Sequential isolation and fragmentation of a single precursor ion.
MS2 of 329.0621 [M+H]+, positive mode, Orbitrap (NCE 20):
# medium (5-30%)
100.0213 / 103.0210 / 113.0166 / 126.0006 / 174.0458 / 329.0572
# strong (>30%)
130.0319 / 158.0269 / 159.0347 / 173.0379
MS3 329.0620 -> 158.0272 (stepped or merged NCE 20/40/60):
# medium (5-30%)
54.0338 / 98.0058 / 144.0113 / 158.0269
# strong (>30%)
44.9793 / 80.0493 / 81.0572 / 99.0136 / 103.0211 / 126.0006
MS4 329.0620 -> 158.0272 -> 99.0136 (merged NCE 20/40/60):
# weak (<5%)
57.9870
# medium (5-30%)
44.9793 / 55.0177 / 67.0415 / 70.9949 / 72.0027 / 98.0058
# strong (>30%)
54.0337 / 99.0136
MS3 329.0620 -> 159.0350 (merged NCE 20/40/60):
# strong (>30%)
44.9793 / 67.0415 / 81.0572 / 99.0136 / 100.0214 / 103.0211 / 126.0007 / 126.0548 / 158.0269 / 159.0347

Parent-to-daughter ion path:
C13H17N2O4S2+ -(C7H9NO2S)-> C6H8NO2S+ -(C2H3O2)-> C4H5NS+
C13H17N2O4S2+ -(C7H8NO2S)-> C6H9NO2S+
Elemental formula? C13H16N2O4S2. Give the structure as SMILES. COC(=O)C1CC(=NNS(=O)(=O)c2ccc(C)cc2)CS1.
